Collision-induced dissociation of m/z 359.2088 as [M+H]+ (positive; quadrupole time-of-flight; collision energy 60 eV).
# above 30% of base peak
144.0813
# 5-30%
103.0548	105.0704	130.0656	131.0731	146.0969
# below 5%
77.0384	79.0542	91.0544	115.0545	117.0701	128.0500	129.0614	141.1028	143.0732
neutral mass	358.2005
precursor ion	C19H27N4O3+
fragments	146.0969 C10H12N+, 144.0813 C10H10N+, 131.0731 C9H9N+, 130.0656 C9H8N+, 105.0704 C8H9+, 103.0548 C8H7+
diagnostic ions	77.0384 = phenyl
formula	C19H26N4O3
rdbe	9
groups	amide, imide, tertiary amine, urea, benzene ring
smiles	C1c2ccccc2C(NC(=O)CCCN2C(=O)NC(C)(C)C2=O)CN1C
